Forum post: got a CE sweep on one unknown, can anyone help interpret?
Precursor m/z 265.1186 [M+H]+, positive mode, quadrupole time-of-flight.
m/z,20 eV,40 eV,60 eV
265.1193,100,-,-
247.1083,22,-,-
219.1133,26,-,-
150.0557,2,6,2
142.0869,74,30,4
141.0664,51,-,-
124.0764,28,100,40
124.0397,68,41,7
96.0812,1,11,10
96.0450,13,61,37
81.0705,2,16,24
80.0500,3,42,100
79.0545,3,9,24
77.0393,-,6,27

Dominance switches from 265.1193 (C13H17N2O4+) to 80.0500 (C5H6N+) across the collision energy range.
Exercise: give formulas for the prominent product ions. 247.1083 C13H15N2O3+, 219.1133 C12H15N2O2+, 142.0869 C7H12NO2+, 141.0664 C6H9N2O2+, 124.0764 C7H10NO+, 124.0397 C6H6NO2+, 96.0812 C6H10N+, 96.0450 C5H6NO+
Formula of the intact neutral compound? C13H16N2O4
Inferred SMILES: Cc1cc(CC(=O)N2C3CCC2C(C(=O)O)C3)no1
